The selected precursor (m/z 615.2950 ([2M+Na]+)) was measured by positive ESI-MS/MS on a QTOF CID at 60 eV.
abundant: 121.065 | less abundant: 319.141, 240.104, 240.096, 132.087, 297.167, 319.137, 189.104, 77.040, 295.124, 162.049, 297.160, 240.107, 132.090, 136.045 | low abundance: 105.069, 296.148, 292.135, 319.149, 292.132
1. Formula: C18H20N2O2
2. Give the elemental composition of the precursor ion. C36H40N4NaO4+
3. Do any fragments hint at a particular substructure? 121.065 = methoxybenzyl; 77.040 = phenyl
4. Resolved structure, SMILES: C=CCNC(=O)c1ccc(NCc2ccc(OC)cc2)cc1
